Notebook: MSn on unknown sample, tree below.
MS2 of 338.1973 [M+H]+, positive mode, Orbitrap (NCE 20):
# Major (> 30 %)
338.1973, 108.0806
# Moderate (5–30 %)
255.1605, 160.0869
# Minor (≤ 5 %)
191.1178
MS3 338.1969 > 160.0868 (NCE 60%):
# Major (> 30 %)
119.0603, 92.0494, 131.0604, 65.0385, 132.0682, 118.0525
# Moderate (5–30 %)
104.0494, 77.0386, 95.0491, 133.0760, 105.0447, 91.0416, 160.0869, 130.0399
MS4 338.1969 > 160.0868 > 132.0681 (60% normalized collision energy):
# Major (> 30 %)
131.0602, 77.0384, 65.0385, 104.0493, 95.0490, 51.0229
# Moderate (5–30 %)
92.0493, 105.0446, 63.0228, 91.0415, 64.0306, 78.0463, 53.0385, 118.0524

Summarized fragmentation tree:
C19H24N5O+ -(C10H14N2O)-> C9H10N3+ -(CH2N)-> C8H8N2+
Anyone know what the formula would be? C19H23N5O
What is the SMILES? Cc1cc(CN2CC3CN(c4nc5ccccc5n4C)CC3C2)no1
